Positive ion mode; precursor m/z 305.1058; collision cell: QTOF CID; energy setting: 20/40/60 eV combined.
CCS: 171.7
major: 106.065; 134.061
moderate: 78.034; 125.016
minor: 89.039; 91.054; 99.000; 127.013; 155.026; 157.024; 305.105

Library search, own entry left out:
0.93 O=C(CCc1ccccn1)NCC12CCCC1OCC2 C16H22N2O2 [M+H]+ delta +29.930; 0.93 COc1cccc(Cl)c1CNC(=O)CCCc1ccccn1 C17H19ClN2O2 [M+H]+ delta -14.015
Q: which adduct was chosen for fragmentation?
[M+H]+
What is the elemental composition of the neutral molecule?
C16H17ClN2O2
Proposed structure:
COc1cccc(Cl)c1CNC(=O)CCc1ccccn1
